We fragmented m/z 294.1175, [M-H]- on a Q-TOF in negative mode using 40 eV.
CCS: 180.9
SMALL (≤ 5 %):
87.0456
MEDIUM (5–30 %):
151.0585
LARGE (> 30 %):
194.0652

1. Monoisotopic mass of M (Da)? 295.1242
2. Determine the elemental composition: C15H21NO3S
3. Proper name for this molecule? 3-({4-[(ethylsulfanyl)methyl]phenyl}formamido)-2,2-dimethylpropanoic acid
4. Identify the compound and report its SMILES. CCSCc1ccc(C(=O)NCC(C)(C)C(=O)O)cc1
